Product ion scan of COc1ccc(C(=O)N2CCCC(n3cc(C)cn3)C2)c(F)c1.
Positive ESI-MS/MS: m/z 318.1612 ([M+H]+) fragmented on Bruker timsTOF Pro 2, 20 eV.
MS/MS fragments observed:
major (> 30 %): 318.162 [C17H21FN3O2+] 236.109 [C13H15FNO2+] 153.036 [C8H6FO2+]
moderate (5–30 %): 192.114
minor (≤ 5 %): 84.081 [C5H10N+]
CCS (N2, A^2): 171.8
